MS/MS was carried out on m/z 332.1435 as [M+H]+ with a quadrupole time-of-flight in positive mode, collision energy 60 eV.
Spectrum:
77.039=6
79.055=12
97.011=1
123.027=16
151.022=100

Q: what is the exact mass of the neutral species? 331.1354. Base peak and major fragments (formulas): 151.022 C8H7OS+, 123.027 C7H7S+. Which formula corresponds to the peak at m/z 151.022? C8H7OS+. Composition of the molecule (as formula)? C17H21N3O2S. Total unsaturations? 9. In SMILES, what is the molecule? CC(C)c1nc(C2CCCN2C(=O)c2cc3c(s2)CCC3)no1.
